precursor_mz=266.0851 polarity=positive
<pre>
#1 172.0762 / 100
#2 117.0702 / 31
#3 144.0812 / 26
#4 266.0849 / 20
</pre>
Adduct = [M+H]+
Neutral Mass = 265.0773
Formula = C13H15NO3S
Precursor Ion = C13H16NO3S+
Fragments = 172.0762 C11H10NO+, 144.0812 C10H10N+
Rdbe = 7
Groups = sulfone; benzene ring
Smiles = CCS(=O)(=O)Cc1coc(-c2ccc(C)cc2)n1
Instrument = Bruker timsTOF Pro 2
Collision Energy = 20 eV
Ccs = 157.6
